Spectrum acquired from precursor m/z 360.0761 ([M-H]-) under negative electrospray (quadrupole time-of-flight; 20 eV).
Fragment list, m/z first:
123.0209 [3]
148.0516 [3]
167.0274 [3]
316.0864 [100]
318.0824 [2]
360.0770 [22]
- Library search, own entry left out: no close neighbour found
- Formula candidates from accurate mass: C10H22Cl2N5O3P (-1.0 ppm), C17H16ClN3O4 (+1.2 ppm), C11H14F2N7O3P (-8.3 ppm); 115 CHNOPSFCl formulas within 10 ppm
- Predicted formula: C17H16ClN3O4
- Assign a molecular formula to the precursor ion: C17H15ClN3O4-
- Losses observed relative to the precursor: CO2 (carbon dioxide) to 316.0864
- Top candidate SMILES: CC1C(c2cccc(Cl)c2)OCCN1C(=O)c1cnc(C(=O)O)cn1
